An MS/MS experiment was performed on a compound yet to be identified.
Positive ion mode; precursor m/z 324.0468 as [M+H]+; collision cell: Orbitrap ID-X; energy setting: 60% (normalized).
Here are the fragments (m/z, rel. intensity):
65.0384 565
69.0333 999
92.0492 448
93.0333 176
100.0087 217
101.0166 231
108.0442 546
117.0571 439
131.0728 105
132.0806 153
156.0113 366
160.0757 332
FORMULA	C13H13N3O3S2
SMILES	O=C(Nc1ccc(S(=O)(=O)Nc2nccs2)cc1)C1CC1
